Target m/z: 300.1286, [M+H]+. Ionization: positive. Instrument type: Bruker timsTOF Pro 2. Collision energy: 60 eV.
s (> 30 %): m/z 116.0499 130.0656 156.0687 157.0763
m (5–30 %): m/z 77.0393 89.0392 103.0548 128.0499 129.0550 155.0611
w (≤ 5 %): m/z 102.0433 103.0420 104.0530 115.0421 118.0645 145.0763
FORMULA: C15H17N5S
SMILES: CC(C)c1nsc(NCc2ccccc2-c2ncc[nH]2)n1
NAME: N-{[2-(1H-imidazol-2-yl)phenyl]methyl}-3-(propan-2-yl)-1,2,4-thiadiazol-5-amine
